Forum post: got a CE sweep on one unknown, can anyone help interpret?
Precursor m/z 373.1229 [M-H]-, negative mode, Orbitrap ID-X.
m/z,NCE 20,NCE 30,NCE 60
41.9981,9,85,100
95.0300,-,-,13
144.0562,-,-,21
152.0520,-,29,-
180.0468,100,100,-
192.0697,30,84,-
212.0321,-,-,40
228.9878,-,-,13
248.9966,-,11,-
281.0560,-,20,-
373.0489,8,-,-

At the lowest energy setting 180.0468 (C9H7FNO2-) is the base peak; at the highest, 41.9981 (CNO-) is.
- What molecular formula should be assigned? C17H16F2N6O2
- Suggested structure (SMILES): c1cc(C(O)CNC(=O)Nc2ccc(F)c(-n3nnnc3C)c2)ccc1F
